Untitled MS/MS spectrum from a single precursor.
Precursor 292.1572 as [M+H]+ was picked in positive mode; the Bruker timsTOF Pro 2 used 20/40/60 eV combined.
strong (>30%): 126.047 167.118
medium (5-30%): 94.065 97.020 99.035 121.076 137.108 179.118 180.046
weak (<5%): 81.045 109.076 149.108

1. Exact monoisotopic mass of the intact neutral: 291.1495
2. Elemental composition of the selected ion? C14H19FN5O+
3. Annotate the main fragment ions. 179.118 C10H15N2O+; 167.118 C9H15N2O+; 137.108 C8H13N2+; 126.047 C5H5FN3+; 121.076 C7H9N2+; 99.035 C4H4FN2+; 97.020 C4H2FN2+; 94.065 C6H8N+
4. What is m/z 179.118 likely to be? C10H15N2O+
5. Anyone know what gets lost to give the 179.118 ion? C4H4FN3
6. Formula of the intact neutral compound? C14H18FN5O
7. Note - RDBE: 8
8. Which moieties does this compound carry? aniline nitrogen, pyrazole, pyrimidine, aryl fluoride
9. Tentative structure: CCn1nccc1C1OCCC1CNc1ncc(F)cn1
